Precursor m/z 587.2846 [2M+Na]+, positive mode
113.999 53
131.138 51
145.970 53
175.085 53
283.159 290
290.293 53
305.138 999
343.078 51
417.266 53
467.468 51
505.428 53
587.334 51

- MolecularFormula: C16H18N4O
- Key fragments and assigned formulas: 305.138 C16H18N4NaO+
- In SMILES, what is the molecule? O=C(Cc1ccc(-n2cnnc2)cc1)N1CCC1C1CC1
- Instrument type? Bruker timsTOF Pro 2
- Which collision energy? 60 eV
- CCS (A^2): 287.5
